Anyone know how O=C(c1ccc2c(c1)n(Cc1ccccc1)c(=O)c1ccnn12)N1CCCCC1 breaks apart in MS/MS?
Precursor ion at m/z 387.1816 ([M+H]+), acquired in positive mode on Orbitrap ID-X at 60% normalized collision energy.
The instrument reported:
65.038 3 C5H5+
69.070 30 C5H9+
84.081 2 C5H10N+
91.054 100 C7H7+
112.076 7 C6H10NO+
212.046 3 C11H6N3O2+
219.092 3
248.082 18
302.092 23 C18H12N3O2+
